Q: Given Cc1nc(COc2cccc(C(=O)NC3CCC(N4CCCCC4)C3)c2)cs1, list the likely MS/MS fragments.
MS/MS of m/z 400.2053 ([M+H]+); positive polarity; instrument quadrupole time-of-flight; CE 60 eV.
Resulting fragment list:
70.996 = 11 | 84.082 = 8 | 86.098 = 21
91.056 = 9 | 96.082 = 18 | 110.097 = 4
111.105 = 16 | 112.022 = 100 | 121.029 = 16
135.027 = 12 | 137.048 = 7 | 147.045 = 10
152.144 = 26 | 163.022 = 24 | 176.054 = 21
191.016 = 5 | 204.048 = 20 | 232.044 = 28
260.189 = 3 | 288.185 = 6
